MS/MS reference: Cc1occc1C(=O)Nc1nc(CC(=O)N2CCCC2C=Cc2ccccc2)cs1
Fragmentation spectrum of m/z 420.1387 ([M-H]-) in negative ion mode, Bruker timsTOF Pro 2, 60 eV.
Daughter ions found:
247.0209 | 0.042; 219.0235 | 0.042 C10H7N2O2S-; 185.0349 | 0.026; 149.0360 | 1.000; 138.9978 | 0.246 C5H3N2OS-; 137.9908 | 0.032 C5H2N2OS-;
135.0277 | 0.049; 122.0243 | 0.027 C6H4NO2-; 121.0418 | 0.099; 111.0023 | 0.036 C4H3N2S-; 107.0254 | 0.074; 81.0349 | 0.031 C5H5O-
CCS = 203.7
